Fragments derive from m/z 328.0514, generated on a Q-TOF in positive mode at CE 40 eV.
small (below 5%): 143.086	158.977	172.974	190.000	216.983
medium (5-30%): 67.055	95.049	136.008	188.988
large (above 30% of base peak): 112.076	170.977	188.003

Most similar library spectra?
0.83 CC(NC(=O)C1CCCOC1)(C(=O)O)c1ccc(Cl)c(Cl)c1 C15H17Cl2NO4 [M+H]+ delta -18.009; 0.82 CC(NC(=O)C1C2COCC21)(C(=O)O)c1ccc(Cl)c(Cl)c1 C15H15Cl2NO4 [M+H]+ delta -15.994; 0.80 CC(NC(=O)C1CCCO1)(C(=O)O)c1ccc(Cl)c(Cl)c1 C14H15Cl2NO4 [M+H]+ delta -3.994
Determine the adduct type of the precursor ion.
[M+H]+
Possible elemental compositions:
C15H15Cl2NO3 (+3.7 ppm), C13H8F3N3O4 (-7.8 ppm), C9H9F4N5O2S (+8.6 ppm), C14H12F2NO4P (-9.4 ppm); 89 CHNOPSFCl formulas within 10 ppm
Molecular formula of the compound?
C15H15Cl2NO3
Sum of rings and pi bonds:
8
Proposed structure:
CC(NC(=O)C1CC12CC2)(C(=O)O)c1ccc(Cl)c(Cl)c1
Any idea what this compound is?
2-(3,4-dichlorophenyl)-2-({spiro[2.2]pentan-1-yl}formamido)propanoic acid
